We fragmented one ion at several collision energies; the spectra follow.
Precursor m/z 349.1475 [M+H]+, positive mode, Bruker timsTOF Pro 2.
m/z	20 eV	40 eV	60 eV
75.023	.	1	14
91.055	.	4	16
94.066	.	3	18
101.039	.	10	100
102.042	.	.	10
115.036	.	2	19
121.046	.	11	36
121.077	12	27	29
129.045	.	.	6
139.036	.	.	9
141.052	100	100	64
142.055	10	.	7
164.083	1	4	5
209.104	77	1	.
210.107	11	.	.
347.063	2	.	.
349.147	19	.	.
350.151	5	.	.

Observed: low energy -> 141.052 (C8H7F2+) base peak; high energy -> 101.039 (C8H5+) base peak.
{"formula": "C17H18F2N4O2", "smiles": "CC(NC(=O)C(=O)NC1CCc2[nH]ncc2C1)c1ccc(F)c(F)c1"}
